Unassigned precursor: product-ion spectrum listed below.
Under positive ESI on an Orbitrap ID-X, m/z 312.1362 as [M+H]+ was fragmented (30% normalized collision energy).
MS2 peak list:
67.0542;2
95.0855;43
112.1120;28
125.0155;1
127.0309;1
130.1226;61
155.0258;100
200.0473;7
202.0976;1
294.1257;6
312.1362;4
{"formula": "C16H22ClNO3", "smiles": "OCC1CCCCC1NC(=O)Cc1cc(Cl)ccc1OC"}
